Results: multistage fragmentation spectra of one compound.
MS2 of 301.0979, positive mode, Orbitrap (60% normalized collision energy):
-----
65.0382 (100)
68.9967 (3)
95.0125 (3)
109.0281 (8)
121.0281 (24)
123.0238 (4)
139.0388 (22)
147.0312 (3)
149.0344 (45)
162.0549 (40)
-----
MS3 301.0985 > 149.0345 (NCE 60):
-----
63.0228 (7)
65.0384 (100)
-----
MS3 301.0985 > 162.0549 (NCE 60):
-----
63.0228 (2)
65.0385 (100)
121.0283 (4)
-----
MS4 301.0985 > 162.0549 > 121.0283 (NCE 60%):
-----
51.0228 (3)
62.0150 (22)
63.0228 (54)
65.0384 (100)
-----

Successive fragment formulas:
C16H14FN2O3+ -(C7H6FNO)-> C9H8NO2+ -(C2H3N)-> C7H5O2+
ADDUCT	[M+H]+
FORMULA	C16H13FN2O3
SMILES	CC(=NNC(=O)c1cccc(F)c1)c1ccc2c(c1)OCO2
NAME	N'-[1-(1,3-benzodioxol-5-yl)ethylidene]-3-fluorobenzohydrazide
